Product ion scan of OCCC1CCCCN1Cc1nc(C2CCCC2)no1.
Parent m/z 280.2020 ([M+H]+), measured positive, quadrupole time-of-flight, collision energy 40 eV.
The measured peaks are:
98.097 <100> | 142.123 <12>.
